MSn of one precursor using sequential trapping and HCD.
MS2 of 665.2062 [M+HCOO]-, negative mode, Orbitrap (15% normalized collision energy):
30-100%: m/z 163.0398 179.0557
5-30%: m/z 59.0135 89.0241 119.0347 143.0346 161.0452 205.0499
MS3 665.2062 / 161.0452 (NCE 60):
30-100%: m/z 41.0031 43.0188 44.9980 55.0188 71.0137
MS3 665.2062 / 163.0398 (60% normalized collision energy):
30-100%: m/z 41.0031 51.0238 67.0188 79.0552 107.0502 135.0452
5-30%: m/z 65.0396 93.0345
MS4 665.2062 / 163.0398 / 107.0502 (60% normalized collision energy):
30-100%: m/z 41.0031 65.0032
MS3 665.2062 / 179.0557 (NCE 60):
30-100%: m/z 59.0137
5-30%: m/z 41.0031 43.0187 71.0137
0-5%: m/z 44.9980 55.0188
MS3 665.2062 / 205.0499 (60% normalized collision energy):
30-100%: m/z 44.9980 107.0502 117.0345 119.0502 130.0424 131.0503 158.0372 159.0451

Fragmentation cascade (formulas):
C31H37O16-, minus C25H28O11 gives C6H9O5-
C31H37O16-, minus C22H30O13 gives C9H7O3-, minus C2O2 gives C7H7O-
C31H37O16-, minus C25H26O10 gives C6H11O6-
C31H37O16-, minus C20H28O12 gives C11H9O4-
FORMULA: C30H36O14
CLASS: Terpene glycosides
SMILES: CC1=CC(=O)C2(OC3OC(C)C(O)C(OC(=O)C=Cc4ccccc4)C3O)C=COC(OC3OC(CO)C(O)C(O)C3O)C12
